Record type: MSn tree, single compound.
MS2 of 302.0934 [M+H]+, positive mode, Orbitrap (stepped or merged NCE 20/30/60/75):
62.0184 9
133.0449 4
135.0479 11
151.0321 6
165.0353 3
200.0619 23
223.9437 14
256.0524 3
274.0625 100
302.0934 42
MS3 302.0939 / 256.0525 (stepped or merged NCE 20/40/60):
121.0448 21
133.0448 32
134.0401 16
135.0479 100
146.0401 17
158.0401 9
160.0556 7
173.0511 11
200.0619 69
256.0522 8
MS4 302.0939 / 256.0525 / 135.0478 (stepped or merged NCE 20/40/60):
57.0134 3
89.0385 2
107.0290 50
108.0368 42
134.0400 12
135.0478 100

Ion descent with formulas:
C15H13FN3O3+, minus C2H6O gives C13H7FN3O2+
What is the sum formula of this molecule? C15H12FN3O3
Annotated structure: c1(C(=O)OCC)cn2cc(-c3ccc(F)cc3)[nH]c(=O)c2n1
Compound: ethyl 6-(4-fluorophenyl)-8-oxo-7H,8H-imidazo[1,2-a]pyrazine-2-carboxylate
